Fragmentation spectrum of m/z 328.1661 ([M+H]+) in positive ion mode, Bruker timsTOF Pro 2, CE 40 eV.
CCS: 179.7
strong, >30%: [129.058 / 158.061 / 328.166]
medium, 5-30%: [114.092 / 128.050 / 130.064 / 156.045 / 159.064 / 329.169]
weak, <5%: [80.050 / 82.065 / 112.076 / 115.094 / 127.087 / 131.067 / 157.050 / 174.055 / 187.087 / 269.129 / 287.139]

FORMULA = C18H21N3O3
SMILES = c1cc(C(=O)N2CCCC2(COC)C(=O)NC)c2ccncc2c1
